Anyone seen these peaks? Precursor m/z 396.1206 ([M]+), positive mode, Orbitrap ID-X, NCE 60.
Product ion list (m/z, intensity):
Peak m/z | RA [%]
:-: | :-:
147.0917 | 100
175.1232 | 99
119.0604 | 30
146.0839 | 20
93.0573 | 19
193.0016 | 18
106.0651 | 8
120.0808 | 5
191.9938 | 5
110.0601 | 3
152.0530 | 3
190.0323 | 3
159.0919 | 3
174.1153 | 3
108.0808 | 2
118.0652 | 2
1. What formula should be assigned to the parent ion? C21H22N3OS2+
2. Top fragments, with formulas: 106.0651 C7H8N+; 93.0573 C6H7N+
3. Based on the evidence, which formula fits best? C21H22N3OS2+
4. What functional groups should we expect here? aniline nitrogen, thioether, benzene ring, pyridine, thiazole
5. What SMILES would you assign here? S1C(=c2sc(=Cc3cccc[n+]3CC)n(CC)c2=O)N(C)c2ccccc21
